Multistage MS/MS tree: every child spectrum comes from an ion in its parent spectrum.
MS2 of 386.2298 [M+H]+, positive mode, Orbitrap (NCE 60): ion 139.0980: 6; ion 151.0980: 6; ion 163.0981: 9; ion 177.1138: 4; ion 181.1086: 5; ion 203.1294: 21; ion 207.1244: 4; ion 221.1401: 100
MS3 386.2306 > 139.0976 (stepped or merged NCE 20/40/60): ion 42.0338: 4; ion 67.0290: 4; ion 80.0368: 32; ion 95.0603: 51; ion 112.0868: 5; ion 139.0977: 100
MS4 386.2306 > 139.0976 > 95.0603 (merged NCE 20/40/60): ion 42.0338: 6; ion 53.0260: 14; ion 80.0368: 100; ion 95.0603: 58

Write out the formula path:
C19H28N7O2+ -(C13H17N3O2)-> C6H11N4+ -(CH4N2)-> C5H7N2+
Chemical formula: C19H27N7O2. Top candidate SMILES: CN(C)c1cc(N2CC(O)CC2CNC(=O)C2CC(n3ccnc3)C2)ncn1.
